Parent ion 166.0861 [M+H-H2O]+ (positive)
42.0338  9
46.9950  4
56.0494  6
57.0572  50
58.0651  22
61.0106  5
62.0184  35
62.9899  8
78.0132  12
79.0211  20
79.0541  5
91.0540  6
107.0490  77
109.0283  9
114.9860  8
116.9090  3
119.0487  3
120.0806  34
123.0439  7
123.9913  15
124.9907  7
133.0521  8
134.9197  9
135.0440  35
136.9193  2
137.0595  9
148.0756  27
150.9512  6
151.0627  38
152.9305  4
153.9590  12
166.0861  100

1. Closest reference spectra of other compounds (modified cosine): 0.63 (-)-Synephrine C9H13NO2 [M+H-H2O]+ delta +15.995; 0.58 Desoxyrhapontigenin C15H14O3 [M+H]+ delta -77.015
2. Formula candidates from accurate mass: C7H15F2NS (+0.3 ppm), C9H13NO3 (-0.8 ppm), C4H14ClN5O (+3.8 ppm)
3. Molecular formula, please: C9H13NO3
4. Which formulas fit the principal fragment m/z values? 151.0627 C8H9NO2+; 107.0490 C7H7O+; 57.0572 C3H7N+
5. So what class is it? Benzenoids > Phenols
6. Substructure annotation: phenol, alcohol, secondary amine, benzene ring
7. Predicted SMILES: c1(C(O)CNC)ccc(O)c(O)c1
8. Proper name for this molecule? DL-Adrenaline
9. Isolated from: Vicia faba, Homo sapiens and others
10. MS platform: Orbitrap ID-X
11. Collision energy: NCE 30
